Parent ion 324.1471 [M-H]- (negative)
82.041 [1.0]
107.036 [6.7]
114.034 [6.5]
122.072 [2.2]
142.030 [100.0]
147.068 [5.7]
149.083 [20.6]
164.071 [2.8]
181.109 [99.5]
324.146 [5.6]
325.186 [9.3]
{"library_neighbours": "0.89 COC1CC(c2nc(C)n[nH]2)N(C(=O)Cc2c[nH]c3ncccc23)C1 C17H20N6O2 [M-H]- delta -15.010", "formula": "C17H19N5O2", "precursor_ion": "C17H18N5O2-", "groups": "amide; methoxy; nitrile; benzene ring; pyrrolidine", "smiles": "COC1CC(c2nc(C)n[nH]2)N(C(=O)Cc2ccc(C#N)cc2)C1", "instrument": "Bruker timsTOF Pro 2", "collision_energy": "stepped 20/40/60 eV", "ccs": "187.7"}
